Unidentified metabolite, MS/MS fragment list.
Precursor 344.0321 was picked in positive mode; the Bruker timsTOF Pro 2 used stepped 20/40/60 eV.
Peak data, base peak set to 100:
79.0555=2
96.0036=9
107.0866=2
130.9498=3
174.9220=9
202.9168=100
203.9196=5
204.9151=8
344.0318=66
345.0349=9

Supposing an [M+H]+ ion, M works out to 344.0321 - 1.0073 = 343.0248 Da.
Elemental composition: C14H18BrNO2S, +1.9 ppm, RDBE 6.
What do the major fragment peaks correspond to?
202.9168 C6H4BrOS+, loss of C8H15NO
174.9220 C5H4BrS+, loss of C9H15NO2
96.0036 C5H4S+, loss of C9H15BrNO2
Rough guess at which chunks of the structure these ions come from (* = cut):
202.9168 *C(=O)c1cc(C)sc1Br
174.9220 *c1cc(C)sc1Br
96.0036 *c1cc(C)sc1*
The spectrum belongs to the C14H18BrNO2S compound Cc1cc(C(=O)N2CCC3(CO)CCCC23)c(Br)s1.
